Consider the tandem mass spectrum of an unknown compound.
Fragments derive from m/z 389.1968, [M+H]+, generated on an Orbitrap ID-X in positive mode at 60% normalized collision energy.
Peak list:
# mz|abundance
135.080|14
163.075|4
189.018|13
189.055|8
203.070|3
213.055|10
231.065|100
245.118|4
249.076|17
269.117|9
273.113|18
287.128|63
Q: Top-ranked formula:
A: C22H28O6
Q: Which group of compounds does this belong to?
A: Benzopyrans / 1-benzopyrans
Q: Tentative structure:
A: CCCC(CC(=O)O)c1c(O)c2c(c3c1OC(C)(C)C=C3)OC(C)C(C)C2=O
Q: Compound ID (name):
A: Calolongic acid
Q: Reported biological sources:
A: Calophyllum recedens, Calophyllum pinetorum and 3 more
